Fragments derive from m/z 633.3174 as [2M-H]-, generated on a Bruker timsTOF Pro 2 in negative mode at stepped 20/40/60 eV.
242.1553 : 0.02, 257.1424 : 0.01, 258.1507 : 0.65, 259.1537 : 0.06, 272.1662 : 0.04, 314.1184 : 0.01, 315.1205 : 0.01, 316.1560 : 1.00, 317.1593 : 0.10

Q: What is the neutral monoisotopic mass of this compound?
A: 317.1627
Q: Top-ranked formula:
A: C18H23NO4
Q: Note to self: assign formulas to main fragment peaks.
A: 316.1560 C18H22NO4-; 272.1662 C17H22NO2-; 258.1507 C16H20NO2-
Q: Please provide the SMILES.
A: CC1=CCC(C)(C(=O)Nc2ccc(OCC(=O)O)cc2C)CC1
Q: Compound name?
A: 2-[4-(1,4-dimethylcyclohex-3-ene-1-amido)-3-methylphenoxy]acetic acid
